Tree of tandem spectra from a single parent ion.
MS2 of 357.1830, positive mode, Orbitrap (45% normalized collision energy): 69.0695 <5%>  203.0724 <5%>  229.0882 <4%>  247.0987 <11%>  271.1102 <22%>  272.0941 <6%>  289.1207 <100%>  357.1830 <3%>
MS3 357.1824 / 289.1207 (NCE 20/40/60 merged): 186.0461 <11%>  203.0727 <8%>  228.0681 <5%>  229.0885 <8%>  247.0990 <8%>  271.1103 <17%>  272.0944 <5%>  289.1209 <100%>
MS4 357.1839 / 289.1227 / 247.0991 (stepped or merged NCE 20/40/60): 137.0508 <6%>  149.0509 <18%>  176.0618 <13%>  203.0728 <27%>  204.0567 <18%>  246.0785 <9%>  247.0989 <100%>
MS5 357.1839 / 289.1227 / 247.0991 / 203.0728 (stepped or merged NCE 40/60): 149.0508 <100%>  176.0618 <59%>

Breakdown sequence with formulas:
C18H22FN6O+, minus C5H8 gives C13H14FN6O+, minus CH2N2 gives C12H12FN4O+
adduct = [M+H]+
formula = C18H21FN6O
smiles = C1CCCC1Nc1nc(NCCO)c2cnn(-c3ccc(F)cc3)c2n1
